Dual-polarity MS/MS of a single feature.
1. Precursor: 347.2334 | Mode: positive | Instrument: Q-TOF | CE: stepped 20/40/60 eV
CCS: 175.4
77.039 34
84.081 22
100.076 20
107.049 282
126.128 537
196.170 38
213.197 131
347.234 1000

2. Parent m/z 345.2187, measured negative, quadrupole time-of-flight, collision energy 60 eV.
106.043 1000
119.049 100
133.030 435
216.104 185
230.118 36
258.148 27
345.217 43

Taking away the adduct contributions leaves 346.2261 from 347.2334 as [M+H]+; 346.2260 from 345.2187 as [M-H]-.
Question: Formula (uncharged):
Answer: C20H30N2O3
Question: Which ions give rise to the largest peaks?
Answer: from the [M+H]+ precursor, 213.197 C12H25N2O+; 196.170 C12H22NO+; 126.128 C8H16N+; 107.049 C7H7O+; 77.039 C6H5+
Question: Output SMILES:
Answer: O=C(Cc1cccc(O)c1)N1CCC(CCCN2CCOCC2)CC1
Question: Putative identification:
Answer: 2-(3-hydroxyphenyl)-1-{4-[3-(morpholin-4-yl)propyl]piperidin-1-yl}ethan-1-one
